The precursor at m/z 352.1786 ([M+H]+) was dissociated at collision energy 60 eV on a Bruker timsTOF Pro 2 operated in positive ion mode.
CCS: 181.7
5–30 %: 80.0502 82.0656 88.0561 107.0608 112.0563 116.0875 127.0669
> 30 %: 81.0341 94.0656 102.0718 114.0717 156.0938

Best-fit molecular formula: C16H22FN5O3
Any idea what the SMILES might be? Cc1nc(CN2CC(F)CC2CN(C)C(=O)NCc2ccoc2)no1
